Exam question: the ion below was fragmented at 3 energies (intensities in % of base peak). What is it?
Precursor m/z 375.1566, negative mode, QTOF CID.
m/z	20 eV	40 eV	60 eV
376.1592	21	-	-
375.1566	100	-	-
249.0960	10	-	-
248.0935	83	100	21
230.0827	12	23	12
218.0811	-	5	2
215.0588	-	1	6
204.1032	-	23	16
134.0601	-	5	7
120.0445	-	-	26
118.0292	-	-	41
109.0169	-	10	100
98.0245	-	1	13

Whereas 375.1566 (C19H23N2O6-) is the most intense fragment under gentle conditions, 109.0169 (C5H3NO2-) prevails under harsh ones.
{"adduct": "[M-H]-", "fragments": "230.0827 C13H12NO3-; 204.1032 C12H14NO2-; 120.0445 C7H6NO-; 118.0292 C7H4NO-; 109.0169 C5H3NO2-; 98.0245 C4H4NO2-", "formula": "C19H24N2O6", "smiles": "COc1ccc(CN2CC(C(=O)N3CCOC(CC(=O)O)C3)CC2=O)cc1"}
